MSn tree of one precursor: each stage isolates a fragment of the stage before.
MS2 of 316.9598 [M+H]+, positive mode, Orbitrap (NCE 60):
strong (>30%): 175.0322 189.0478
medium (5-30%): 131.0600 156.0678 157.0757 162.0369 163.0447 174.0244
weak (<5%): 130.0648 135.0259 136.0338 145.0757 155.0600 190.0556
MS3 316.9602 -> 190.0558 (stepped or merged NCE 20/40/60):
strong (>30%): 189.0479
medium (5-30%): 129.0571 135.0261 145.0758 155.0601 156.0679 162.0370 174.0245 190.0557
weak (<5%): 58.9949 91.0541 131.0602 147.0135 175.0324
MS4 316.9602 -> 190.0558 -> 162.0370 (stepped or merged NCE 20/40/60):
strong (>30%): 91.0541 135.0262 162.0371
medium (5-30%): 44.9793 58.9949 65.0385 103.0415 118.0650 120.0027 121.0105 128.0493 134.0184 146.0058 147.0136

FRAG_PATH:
C10H10IN2S+ -(I)-> C10H10N2S+ -(CH2N)-> C9H8NS+
Formula	C10H9IN2S
Smiles	Cc1sc(C)c(-c2ccncn2)c1I
